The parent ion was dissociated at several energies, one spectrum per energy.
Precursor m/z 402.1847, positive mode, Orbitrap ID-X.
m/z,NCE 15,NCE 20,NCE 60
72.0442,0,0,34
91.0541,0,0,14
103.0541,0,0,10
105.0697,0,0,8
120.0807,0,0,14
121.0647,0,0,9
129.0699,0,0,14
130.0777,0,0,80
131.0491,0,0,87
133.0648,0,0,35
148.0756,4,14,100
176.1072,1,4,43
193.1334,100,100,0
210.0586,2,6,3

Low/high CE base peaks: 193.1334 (C11H17N2O+) / 148.0756 (C9H10NO+).
Q: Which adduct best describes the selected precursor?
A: [M+H]+
Q: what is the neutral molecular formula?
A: C21H27N3O3S
Q: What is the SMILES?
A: CN(C)C(=O)c1cccc(CCNC2CCCc3ccc(S(N)(=O)=O)cc32)c1
